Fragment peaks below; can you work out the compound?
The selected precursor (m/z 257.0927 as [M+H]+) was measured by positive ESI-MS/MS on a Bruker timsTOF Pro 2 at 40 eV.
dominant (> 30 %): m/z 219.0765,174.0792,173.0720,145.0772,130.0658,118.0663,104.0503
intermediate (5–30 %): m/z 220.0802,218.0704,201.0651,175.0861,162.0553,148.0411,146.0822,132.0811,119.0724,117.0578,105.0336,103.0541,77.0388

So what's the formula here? C14H12N2O3
Can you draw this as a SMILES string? C#CCOC(=O)c1ccc(-n2c(C)c[nH]c2=O)cc1
